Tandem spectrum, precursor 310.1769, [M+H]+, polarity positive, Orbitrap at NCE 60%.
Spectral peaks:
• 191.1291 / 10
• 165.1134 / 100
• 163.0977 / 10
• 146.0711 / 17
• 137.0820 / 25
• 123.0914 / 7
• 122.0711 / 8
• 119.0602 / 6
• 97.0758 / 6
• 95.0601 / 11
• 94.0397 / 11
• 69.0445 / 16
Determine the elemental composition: C16H19N7. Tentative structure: CCNc1ccnc(N2CCN(c3cccnc3C#N)CC2)n1.
